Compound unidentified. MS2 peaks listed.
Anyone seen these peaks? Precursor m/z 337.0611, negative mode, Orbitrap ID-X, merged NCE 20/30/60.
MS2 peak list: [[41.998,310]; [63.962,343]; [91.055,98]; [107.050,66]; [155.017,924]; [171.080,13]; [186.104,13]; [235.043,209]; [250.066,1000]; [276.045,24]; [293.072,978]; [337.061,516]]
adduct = [M-H]-
formula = C13H14N4O5S
smiles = Cc1cc(S(=O)(=O)Nc2cnn(CC(N)=O)c2)ccc1C(=O)O
